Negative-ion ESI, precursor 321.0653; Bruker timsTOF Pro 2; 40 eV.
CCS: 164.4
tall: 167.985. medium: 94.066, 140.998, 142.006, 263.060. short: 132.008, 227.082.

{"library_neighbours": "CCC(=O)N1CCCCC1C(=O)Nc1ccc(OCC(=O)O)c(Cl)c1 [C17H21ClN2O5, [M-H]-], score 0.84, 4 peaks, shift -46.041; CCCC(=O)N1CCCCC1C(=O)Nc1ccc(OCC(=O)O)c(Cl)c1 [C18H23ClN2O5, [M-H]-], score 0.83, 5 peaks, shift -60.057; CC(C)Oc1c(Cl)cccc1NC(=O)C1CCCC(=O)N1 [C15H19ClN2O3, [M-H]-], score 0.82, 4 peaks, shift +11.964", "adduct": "[M-H]-", "formula": "C15H15ClN2O4", "precursor_ion": "C15H14ClN2O4-", "fragments": "263.060 C13H12ClN2O2-; 167.985 C7H3ClNO2-; 94.066 C6H8N-", "smiles": "Cc1cc(C(=O)Nc2ccc(OCC(=O)O)c(Cl)c2)c(C)[nH]1"}
